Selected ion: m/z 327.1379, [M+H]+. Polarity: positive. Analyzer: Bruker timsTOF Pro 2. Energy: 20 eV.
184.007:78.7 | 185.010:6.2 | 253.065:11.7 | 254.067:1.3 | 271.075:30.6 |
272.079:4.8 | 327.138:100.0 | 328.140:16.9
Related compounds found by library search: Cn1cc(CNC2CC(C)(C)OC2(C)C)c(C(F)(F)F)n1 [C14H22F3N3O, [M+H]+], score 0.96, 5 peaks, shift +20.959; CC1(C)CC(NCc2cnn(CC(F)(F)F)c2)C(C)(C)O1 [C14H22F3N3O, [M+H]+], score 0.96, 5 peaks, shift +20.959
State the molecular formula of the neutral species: C15H22N2O4S
Annotate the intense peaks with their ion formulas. 271.075 C11H15N2O4S+, 253.065 C11H13N2O3S+, 184.007 C7H6NO3S+
Tentative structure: CC(C)COC1CCN(C(=O)c2ccc(S(N)(=O)=O)cc2)C1
Compound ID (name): 4-[3-(2-methylpropoxy)pyrrolidine-1-carbonyl]benzene-1-sulfonamide
